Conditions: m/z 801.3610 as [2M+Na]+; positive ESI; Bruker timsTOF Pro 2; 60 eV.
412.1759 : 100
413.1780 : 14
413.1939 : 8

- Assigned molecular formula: C22H23N5O2
